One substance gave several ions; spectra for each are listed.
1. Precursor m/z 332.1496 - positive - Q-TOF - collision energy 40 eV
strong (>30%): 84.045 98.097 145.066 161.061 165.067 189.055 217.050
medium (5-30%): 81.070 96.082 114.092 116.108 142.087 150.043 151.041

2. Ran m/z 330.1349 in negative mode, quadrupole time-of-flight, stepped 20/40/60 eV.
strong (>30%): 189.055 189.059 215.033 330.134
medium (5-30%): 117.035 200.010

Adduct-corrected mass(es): 331.1423 from 332.1496 as [M+H]+; 331.1422 from 330.1349 as [M-H]-.
FORMULA	C18H21NO5
FRAGMENTS	from the [M+H]+ precursor, 217.050 C12H9O4+; 189.055 C11H9O3+; 161.061 C10H9O2+; 98.097 C6H12N+; 84.045 C4H6NO+
SMILES	O(C)c1ccc2c(CC(=O)N3CC(C)OC(C)C3)cc(=O)oc2c1
